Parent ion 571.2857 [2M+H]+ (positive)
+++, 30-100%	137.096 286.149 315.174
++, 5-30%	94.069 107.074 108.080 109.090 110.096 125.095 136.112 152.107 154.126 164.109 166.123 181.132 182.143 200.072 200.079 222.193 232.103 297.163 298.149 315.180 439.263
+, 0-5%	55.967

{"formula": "C14H23NO3S", "fragments": "137.096 C9H13O+, 136.112 C9H14N+, 125.095 C8H13O+, 110.096 C7H12N+, 108.080 C7H10N+", "rdbe": "4", "smiles": "O=S(=O)(CC1CCC1)N1CC2(CCCO2)C1C1CC1", "instrument": "Bruker timsTOF Pro 2", "collision_energy": "40 eV", "ccs": "227.9"}
